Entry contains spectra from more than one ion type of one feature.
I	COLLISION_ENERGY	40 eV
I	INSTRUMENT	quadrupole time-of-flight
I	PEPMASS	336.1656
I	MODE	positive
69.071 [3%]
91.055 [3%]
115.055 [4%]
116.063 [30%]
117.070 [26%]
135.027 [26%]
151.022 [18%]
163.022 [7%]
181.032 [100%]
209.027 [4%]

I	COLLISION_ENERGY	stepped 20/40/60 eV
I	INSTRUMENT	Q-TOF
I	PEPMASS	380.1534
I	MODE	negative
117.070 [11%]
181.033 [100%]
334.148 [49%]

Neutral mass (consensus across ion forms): 335.1583 from 336.1656 as [M+H]+, 335.1552 from 380.1534 as [M+HCOO]-
1. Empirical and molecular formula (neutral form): C18H25NO3S
2. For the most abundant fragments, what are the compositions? from the [M+H]+ precursor, 181.032 C9H9O2S+; 151.022 C8H7OS+; 135.027 C8H7S+; 117.070 C9H9+; 116.063 C9H8+
3. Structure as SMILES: CC1CCCC(NC(=O)C2CCS(=O)(=O)c3ccccc32)C1C
4. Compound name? N-(2,3-dimethylcyclohexyl)-1,1-dioxo-3,4-dihydro-2H-1lambda6-benzothiopyran-4-carboxamide
